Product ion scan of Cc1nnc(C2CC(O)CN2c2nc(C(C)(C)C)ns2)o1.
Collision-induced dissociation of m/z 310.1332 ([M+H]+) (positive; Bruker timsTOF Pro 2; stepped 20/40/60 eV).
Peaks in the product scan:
Tall, over 30%: 226.102 [C10H16N3OS+] 310.134 [C13H20N5O2S+]
Medium, 5 to 30%: 125.018 [C5H5N2S+] 198.107 [C9H16N3S+] 208.091 [C10H14N3S+]
Short, up to 5%: 88.022 93.045 [C5H5N2+] 115.033 116.017 143.028 170.076 [C7H12N3S+]
Ion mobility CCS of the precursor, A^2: 170.2
